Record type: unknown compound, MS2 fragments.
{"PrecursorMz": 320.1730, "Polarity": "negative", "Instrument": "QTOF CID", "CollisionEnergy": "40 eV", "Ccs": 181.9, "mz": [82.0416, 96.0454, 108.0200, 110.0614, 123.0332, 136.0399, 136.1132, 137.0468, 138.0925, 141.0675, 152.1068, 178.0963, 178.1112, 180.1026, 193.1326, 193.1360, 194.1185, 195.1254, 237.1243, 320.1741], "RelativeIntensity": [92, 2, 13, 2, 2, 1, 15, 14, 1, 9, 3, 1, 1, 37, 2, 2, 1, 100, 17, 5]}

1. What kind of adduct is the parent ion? [M-H]-
2. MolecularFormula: C15H23N5O3
3. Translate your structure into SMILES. CC(C)CC(NC(=O)C1CCC(=O)N1C)C(=O)Nc1cc[nH]n1
